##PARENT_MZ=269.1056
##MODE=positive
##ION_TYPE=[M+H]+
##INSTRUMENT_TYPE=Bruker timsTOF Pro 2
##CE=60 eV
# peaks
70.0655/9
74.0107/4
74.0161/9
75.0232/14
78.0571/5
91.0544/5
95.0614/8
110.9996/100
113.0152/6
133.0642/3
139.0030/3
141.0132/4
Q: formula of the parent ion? C13H18ClN2O2+. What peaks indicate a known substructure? 70.0655 = pyrrolinium (proline/pyrrolidine immonium). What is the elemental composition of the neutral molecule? C13H17ClN2O2. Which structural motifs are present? amide; primary amine; benzene ring; pyrrolidine; aryl chloride. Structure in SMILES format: NC1CCN(C(=O)CCOc2cccc(Cl)c2)C1.
